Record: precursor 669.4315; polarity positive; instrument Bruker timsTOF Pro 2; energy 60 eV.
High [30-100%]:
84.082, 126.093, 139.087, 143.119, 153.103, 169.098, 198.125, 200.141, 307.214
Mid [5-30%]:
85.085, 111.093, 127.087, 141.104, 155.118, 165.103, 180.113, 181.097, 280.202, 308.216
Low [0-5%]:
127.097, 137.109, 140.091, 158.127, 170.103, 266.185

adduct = [2M+H]+
formula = C16H26N6O2
diagnostic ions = 84.082 = tetrahydropyridinium (piperidine type)
groups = amide, piperidine
smiles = O=C(C)NC1CCCN(C(=O)Cn2nnnc2C2CCCCC2)C1
name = N-{1-[2-(5-cyclohexyl-1H-1,2,3,4-tetrazol-1-yl)acetyl]piperidin-3-yl}acetamide
